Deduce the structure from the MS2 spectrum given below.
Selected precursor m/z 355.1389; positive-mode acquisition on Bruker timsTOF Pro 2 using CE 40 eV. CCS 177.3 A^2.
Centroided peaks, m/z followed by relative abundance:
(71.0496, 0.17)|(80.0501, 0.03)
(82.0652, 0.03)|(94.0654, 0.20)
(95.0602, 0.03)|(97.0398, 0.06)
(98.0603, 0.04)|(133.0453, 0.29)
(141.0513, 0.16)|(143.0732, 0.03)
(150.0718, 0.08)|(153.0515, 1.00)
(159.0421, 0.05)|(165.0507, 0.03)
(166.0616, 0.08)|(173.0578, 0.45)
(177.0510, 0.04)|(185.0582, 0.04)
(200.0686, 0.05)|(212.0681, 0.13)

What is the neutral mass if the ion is [M+H]+? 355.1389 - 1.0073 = 354.1316 Da.
Elemental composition C16H17F3N4O2 (+3.6 ppm, RDBE 9), picked from 80 formulas within 10 ppm.
Explained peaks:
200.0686 C10H9F3N+, loss of C6H9N3O2
173.0578 C9H8F3+, loss of C7H10N4O2
166.0616 C7H8N3O2+, loss of C9H10F3N
159.0421 C8H6F3+, loss of C8H12N4O2
153.0515 C9H7F2+, loss of C7H11FN4O2
150.0718 C9H9FN+, loss of C7H9F2N3O2
141.0513 C8H7F2+, loss of C8H11FN4O2
133.0453 C9H6F+, loss of C7H12F2N4O2
71.0496 C4H7O+, loss of C12H11F3N4O
Substructure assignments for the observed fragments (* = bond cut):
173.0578 *CCc1ccc(C(F)(F)F)cc1
166.0616 *C(=O)c1cn(C2CCOC2)nn1
159.0421 *Cc1ccc(C(F)(F)F)cc1
71.0496 *C1CCOC1
The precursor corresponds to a C16H17F3N4O2 species with structure c1cc(CCNC(=O)c2cn(C3CCOC3)nn2)ccc1C(F)(F)F.
